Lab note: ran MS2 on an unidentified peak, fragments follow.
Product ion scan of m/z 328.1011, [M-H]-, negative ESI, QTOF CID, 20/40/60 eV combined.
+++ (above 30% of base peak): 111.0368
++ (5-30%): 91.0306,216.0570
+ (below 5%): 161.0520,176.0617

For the [M-H]- case the neutral comes to 328.1011 + 1.0073 = 329.1084 Da.
Against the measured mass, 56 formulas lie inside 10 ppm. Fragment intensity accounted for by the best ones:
C16H13F2N5O -1.3 ppm, 100%
C19H12FN5 +2.1 ppm, 100%
C13H14F3N5O2 -4.8 ppm, 100%
The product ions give C16H13F2N5O and C19H12FN5 the same support; formula: C16H13F2N5O (-1.3 ppm, RDBE 12).
Sub-formulas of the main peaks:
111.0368 C5H4FN2-, loss of C11H8FN3O
91.0306 C5H3N2-, loss of C11H9F2N3O
Possible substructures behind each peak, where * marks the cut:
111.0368 *Nc1ccncc1F
91.0306 *Nc1ccncc1*
Our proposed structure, O=C(NCc1ccc(-n2ccnc2)c(F)c1)Nc1ccncc1F, matches the formula C16H13F2N5O.
